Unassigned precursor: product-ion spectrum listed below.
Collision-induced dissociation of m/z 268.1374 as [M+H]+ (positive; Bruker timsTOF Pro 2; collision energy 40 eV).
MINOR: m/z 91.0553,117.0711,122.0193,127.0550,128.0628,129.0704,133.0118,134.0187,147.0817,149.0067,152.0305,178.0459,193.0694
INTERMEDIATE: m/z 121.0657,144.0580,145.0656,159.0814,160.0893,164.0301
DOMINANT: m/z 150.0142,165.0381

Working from [M+H]+: M = 268.1374 - 1.0073 = 267.1301 Da.
10 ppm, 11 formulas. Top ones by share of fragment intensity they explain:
C9H16F3N5O -2.1 ppm, 17%
C14H21NO2S +3.1 ppm, 96%
C9H22ClN5S +6.3 ppm, 62%
C7H18FN7OS +8.9 ppm, 96%
Coverage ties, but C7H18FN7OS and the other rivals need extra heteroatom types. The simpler C14H21NO2S is right (+3.1 ppm; RDBE 5).
Assign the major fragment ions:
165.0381 C9H9OS+, loss of C5H13NO
164.0301 C9H8OS+, loss of C5H14NO
160.0893 C11H12O+, loss of C3H10NOS
159.0814 C11H11O+, loss of C3H11NOS
150.0142 C8H6OS+, loss of C6H16NO
145.0656 C10H9O+, loss of C4H13NOS
121.0657 C8H9O+, loss of C6H13NOS
Proposed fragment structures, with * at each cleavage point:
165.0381 *CCSc1ccc(OC)cc1*
164.0301 *CCSc1ccc(OC)cc1*
150.0142 *CSc1ccc(OC)cc1*
The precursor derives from (2R)-1-[(7-methoxy-2,3,4,5-tetrahydro-1-benzothiepin-5-yl)amino]propan-2-ol (C14H21NO2S), SMILES COc1ccc2c(c1)C(NCC(C)O)CCCS2.
